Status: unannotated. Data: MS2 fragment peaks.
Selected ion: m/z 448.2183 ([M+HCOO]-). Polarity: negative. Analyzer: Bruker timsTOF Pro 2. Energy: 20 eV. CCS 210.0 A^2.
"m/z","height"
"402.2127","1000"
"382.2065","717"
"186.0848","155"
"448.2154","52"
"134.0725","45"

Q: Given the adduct [M+HCOO]-, what is the neutral mass? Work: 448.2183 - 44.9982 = 403.2201 Da.
Mass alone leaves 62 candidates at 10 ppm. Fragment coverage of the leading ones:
C21H30FN5S -1.2 ppm, 100%
C18H28F3N5O2 +1.5 ppm, 100%
C20H29N5O4 -4.6 ppm, 100%
C15H29N7O6 +5.4 ppm, 100%
Fragments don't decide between C18H28F3N5O2 and C20H29N5O4 here. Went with C18H28F3N5O2 (+1.5 ppm, RDBE 6).
Given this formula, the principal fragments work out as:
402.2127 C18H27F3N5O2-, loss of formic acid from the adduct (CH2O2)
382.2065 C18H26F2N5O2-, loss of CH3FO2
186.0848 C8H10F2N3-, loss of C11H19FN2O4
134.0725 C7H8N3-, loss of C12H21F3N2O4
Q: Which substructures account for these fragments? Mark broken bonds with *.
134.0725 *NC(*)c1c(C)nn(C)c1C
Record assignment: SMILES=Cc1nn(C)c(C)c1C(NC(=O)NC1CCN(C(=O)C(C)C)CC1)C(F)(F)F; formula=C18H28F3N5O2
